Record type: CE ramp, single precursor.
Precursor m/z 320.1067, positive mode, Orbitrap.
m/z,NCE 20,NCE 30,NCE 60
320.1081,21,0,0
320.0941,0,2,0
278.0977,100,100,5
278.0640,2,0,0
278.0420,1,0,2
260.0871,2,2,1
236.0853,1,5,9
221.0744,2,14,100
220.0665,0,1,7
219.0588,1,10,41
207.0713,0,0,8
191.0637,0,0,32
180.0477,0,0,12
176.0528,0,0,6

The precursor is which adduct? [M+H]+
Assign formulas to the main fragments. 221.0744 C11H13N2OS+, 219.0588 C11H11N2OS+, 191.0637 C10H11N2S+
What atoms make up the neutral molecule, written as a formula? C15H17N3O3S
In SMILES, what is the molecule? c12c3c(sc1nc(C)n(N(C(C)=O)C(C)=O)c2=O)CCCC3
